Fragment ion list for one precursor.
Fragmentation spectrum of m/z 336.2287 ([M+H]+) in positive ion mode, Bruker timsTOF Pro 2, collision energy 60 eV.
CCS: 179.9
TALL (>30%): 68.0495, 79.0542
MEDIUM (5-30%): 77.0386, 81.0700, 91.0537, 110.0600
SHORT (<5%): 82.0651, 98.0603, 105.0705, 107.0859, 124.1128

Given [M+H]+, one obtains M = 336.2287 - 1.0073 = 335.2214 Da.
formula_candidates=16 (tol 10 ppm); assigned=C18H29N3O3; error=+1.6 ppm; rdbe=6
Fragment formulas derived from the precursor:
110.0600 C6H8NO+, loss of C12H22N2O2
81.0700 C6H9+, loss of C12H21N3O3
79.0542 C6H7+, loss of C12H23N3O3
77.0386 C6H5+, loss of C12H25N3O3
68.0495 C4H6N+, loss of C14H24N2O3
Fragments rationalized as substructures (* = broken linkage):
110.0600 *Cc1c(C)noc1C
Confirmed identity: 1-[(3,5-dimethyl-1,2-oxazol-4-yl)methyl]-3-{3-ethoxyspiro[3.4]octan-1-yl}-1-methylurea, C18H29N3O3, CCOC1CC(NC(=O)N(C)Cc2c(C)noc2C)C12CCCC2
